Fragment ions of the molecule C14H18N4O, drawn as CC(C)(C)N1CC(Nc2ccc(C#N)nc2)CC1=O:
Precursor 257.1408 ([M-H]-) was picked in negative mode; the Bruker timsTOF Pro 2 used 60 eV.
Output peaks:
BIG PEAKS (>30%): 91.0312 [C5H3N2-], 118.0418 [C6H4N3-]
MID-SIZE PEAKS (5-30%): 103.0308 [C6H3N2-]
SMALL PEAKS (<5%): 117.0465 [C7H5N2-], 142.0404 [C8H4N3-]
Ion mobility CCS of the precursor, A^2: 166.0
